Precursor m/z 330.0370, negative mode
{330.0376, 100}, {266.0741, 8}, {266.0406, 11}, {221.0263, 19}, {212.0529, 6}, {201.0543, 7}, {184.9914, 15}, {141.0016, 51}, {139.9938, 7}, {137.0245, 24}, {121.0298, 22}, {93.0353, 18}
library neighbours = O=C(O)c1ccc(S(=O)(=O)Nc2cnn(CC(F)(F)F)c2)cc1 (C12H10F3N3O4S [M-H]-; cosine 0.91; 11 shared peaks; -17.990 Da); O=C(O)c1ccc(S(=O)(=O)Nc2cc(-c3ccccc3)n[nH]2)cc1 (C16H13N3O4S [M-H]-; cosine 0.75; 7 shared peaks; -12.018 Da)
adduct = [M-H]-
candidate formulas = C7H14F4NO7P (-0.4 ppm), C12H11F2N3O4S (+1.3 ppm), C9H9F4N3O6 (+4.6 ppm), C10H15ClFNO8 (-8.3 ppm), C11H13N3O7S (-9.5 ppm); 93 CHNOPSFCl formulas within 10 ppm
formula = C12H11F2N3O4S
fragments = 266.0406 C11H9FN3O2S-, 184.9914 C7H5O4S-, 141.0016 C6H5O2S-, 121.0298 C7H5O2-
smiles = O=C(O)c1ccc(S(=O)(=O)Nc2cnn(CC(F)F)c2)cc1
instrument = Bruker timsTOF Pro 2
collision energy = 20/40/60 eV combined
ccs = 169.9
